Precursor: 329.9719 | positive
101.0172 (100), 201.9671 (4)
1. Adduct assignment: [M+H]+
2. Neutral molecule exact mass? 328.9634
3. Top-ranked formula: C11H9BrFN3OS
4. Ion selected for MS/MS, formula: C11H10BrFN3OS+
5. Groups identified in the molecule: amide; benzene ring; aryl fluoride; aryl bromide
6. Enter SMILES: Cc1nnsc1C(=O)Nc1ccc(Br)c(C)c1F
7. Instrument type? Bruker timsTOF Pro 2
8. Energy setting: 40 eV
